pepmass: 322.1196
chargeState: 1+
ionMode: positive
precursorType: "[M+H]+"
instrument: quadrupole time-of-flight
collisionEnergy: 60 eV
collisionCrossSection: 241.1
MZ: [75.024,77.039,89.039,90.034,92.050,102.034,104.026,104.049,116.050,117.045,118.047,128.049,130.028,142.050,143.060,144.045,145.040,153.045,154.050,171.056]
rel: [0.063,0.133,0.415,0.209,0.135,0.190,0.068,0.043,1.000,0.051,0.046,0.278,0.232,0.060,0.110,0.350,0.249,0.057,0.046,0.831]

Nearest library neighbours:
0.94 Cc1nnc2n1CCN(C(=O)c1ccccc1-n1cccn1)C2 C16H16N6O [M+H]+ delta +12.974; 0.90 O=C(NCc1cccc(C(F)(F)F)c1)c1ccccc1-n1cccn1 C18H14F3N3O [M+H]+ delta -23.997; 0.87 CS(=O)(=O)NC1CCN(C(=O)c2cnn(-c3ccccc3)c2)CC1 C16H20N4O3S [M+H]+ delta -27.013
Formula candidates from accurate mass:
C18H15N3O3 (+3.1 ppm), C15H19ClF3NO (+5.0 ppm), C9H21ClFN3O6 (+6.3 ppm), C8H16ClF4N7 (+9.8 ppm); 52 CHNOPSFCl formulas within 10 ppm
MolecularFormula:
C18H15N3O3
Which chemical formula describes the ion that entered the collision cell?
C18H16N3O3+
Substructures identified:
carboxylic acid; amide; benzene ring; pyrazole
Deduced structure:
Cc1ccc(C(=O)O)cc1NC(=O)c1ccccc1-n1cccn1
